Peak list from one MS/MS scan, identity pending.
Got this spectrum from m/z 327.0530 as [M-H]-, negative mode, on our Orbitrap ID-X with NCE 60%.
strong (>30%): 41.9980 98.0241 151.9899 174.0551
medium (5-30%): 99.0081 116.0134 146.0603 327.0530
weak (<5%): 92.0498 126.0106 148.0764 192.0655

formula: C17H13ClN2O3
smiles: O=C(Nc1ccc(Cl)cc1)c1ccc(N2C(=O)CCC2=O)cc1
